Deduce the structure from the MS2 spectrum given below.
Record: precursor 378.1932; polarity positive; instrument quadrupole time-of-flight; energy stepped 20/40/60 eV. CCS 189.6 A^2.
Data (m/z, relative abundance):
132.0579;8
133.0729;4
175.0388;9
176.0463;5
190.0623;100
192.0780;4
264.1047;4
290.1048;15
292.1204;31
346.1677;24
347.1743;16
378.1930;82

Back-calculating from [M+H]+, 378.1932 - 1.0073 yields a neutral mass of 377.1859 Da.
Formula: C21H23N5O2, +2.0 ppm, RDBE 13 (one of 60 candidates at 10 ppm).
Fragment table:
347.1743 C20H21N5O+, loss of CH3O
346.1677 C20H20N5O+, loss of methanol (CH4O)
292.1204 C16H14N5O+, loss of C5H10O
290.1048 C16H12N5O+, loss of C5H12O
190.0623 C9H8N3O2+, loss of C12H16N2
Bond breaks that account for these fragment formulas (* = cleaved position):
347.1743 *c1c(C(=O)N2CCN(CC3CC3)c3ccccc32)cnc2c1cnn2C
346.1677 *c1c(C(=O)N2CCN(CC3CC3)c3ccccc32)cnc2c1cnn2C
292.1204 *c1c(C(=O)N2CCN(*)c3ccccc32)cnc2c1cnn2C
290.1048 *c1c(C(=O)N2CCN(*)c3ccccc32)cnc2c1cnn2C
The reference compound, COc1c(C(=O)N2CCN(CC3CC3)c3ccccc32)cnc2c1cnn2C, has the formula C21H23N5O2.
